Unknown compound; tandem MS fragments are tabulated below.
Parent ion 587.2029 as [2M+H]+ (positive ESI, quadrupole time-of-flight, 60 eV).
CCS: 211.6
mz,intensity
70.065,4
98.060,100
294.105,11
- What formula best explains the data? C14H13F2N3O2
- SMILES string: N#Cc1c(F)cc(CNC(=O)C2CCCC(=O)N2)cc1F
